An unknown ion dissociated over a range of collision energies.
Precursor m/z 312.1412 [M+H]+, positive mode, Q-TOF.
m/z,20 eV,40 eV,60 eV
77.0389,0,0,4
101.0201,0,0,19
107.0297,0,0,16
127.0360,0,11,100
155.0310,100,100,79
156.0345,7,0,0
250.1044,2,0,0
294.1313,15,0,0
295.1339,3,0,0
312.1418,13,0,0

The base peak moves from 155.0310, C8H5F2O+, at the lowest energy to 127.0360, C7H5F2+, at the highest.
Propose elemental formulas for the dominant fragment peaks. 294.1313 C16H18F2NO2+, 155.0310 C8H5F2O+, 127.0360 C7H5F2+, 107.0297 C7H4F+. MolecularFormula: C16H19F2NO3. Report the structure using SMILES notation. Cc1ccc(C(=O)N2CCCC(CCC(=O)O)C2)c(F)c1F.
